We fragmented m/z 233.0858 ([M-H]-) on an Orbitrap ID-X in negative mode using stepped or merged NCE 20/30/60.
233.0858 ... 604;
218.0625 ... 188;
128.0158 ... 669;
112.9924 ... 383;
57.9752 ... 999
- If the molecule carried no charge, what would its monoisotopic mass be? 234.0939
- Give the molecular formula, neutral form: C11H14N4S
- Parent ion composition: C11H13N4S-
- Identify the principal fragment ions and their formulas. 218.0625 C10H10N4S-, 128.0158 C3H4N4S-, 112.9924 C2HN4S-
- Structure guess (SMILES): CSc1n[nH]c(NCc2cccc(C)c2)n1
